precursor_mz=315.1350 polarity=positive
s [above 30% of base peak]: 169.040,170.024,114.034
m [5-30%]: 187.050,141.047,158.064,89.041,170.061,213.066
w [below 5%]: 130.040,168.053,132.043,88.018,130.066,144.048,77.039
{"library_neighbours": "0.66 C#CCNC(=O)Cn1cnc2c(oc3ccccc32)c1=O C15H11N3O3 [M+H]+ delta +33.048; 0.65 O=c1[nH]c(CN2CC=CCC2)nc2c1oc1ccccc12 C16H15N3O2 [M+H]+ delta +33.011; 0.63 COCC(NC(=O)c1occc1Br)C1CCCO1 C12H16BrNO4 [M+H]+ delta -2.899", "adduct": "[M+H]+", "formula": "C17H18N2O4", "fragments": "213.066 C12H9N2O2+; 187.050 C10H7N2O2+; 170.024 C10H4NO2+; 169.040 C10H5N2O+; 141.047 C9H5N2+; 77.039 C6H5+", "groups": "benzene ring; furan; pyrimidine", "smiles": "c1ccc2c(c1)oc1c(=O)n(CCOCC3CCCO3)cnc12", "instrument": "Bruker timsTOF Pro 2", "collision_energy": "60 eV", "ccs": "242.2"}
